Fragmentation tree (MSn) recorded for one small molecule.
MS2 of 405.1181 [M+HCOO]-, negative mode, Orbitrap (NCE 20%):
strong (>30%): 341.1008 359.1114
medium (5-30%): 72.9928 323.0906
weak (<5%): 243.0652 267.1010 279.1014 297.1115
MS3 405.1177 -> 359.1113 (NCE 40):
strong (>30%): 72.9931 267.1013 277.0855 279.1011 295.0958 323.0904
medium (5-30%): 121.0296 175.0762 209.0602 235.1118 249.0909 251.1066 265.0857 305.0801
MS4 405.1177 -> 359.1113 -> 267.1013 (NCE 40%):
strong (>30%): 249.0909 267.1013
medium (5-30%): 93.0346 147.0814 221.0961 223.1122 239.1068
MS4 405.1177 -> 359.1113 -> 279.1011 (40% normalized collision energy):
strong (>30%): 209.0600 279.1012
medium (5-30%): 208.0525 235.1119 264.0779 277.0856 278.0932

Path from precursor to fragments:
C20H21O9- -(CH2O2)-> C19H19O7- -(C2H4O4)-> C17H15O3-
C20H21O9- -(CH2O2)-> C19H19O7- -(CH4O4)-> C18H15O3-
Question: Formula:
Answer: C19H20O7
Question: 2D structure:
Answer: CC1CC(=O)C2C(O)(C1)CC(O)C13OC21C(=O)c1cccc(O)c1C3O
